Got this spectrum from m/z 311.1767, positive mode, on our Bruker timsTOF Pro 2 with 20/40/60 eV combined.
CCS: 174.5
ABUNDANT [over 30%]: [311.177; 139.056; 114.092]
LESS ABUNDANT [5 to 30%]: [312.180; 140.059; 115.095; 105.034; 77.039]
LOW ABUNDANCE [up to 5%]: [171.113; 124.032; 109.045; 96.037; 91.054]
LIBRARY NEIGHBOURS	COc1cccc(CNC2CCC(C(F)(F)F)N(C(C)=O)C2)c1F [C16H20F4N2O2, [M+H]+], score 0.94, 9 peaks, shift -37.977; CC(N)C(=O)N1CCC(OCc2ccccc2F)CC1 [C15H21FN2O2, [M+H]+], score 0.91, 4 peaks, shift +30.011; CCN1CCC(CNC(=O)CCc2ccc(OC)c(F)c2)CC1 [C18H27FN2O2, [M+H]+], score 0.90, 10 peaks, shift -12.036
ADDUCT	[M+H]+
FORMULA	C16H23FN2O3
PRECURSOR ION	C16H24FN2O3+
FRAGMENTS	139.056 C8H8FO+; 114.092 C6H12NO+; 105.034 C7H5O+; 96.037 C6H5F+; 77.039 C6H5+
RDBE	6
SMILES	COc1ccc(CN(C)C(=O)CN2CCOCC2C)cc1F
